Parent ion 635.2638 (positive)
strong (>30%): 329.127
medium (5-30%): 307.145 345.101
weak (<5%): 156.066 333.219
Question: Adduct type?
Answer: [2M+Na]+
Question: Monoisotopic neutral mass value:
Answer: 306.1380
Question: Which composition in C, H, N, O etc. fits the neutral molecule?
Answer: C16H19FN2O3
Question: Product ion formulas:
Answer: 329.127 C16H19FN2NaO3+; 156.066 C7H10NO3+
Question: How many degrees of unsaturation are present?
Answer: 8
Question: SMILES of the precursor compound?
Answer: CC(=O)N1CCOCC1C(=O)Nc1ccc(C2CC2)c(F)c1
Question: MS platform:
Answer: Bruker timsTOF Pro 2
Question: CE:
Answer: 20 eV
Question: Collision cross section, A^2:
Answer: 235.7
